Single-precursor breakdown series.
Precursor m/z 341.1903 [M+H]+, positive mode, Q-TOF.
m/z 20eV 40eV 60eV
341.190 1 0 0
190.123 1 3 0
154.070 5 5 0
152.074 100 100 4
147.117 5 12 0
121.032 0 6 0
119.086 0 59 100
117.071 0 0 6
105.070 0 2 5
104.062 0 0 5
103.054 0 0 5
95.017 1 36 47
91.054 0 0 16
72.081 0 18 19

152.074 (C5H14NO2S+) dominates at low energy and 119.086 (C9H11+) at high energy.
Which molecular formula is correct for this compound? C17H28N2O3S
Propose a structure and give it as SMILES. Cc1cc(C)cc(CC(C)NC(=O)N(C)C(C)CS(C)(=O)=O)c1
